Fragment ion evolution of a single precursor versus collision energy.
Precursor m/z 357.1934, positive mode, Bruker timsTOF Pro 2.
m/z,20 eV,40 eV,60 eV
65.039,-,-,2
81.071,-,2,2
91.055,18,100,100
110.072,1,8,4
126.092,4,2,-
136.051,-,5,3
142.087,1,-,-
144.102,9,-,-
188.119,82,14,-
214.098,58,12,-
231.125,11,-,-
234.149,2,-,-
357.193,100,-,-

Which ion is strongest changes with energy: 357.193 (C19H25N4O3+) at the low end, 91.055 (C7H7+) at the high end.
Which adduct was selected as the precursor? [M+H]+. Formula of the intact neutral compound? C19H24N4O3. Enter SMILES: OC(=O)C1CCC(NC(=O)Nc2cc(C)nn2Cc2ccccc2)CC1.
